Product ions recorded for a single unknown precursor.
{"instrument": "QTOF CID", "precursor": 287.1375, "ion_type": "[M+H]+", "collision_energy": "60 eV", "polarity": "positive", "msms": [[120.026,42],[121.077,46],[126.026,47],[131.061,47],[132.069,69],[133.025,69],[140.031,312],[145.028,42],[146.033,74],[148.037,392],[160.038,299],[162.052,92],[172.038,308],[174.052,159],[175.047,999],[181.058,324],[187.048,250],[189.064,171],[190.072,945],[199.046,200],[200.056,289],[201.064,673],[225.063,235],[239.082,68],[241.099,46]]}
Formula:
C14H17F3N2O
Deduced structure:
CN(C)c1ccc(C(F)(F)F)cc1NC(=O)C1CCC1
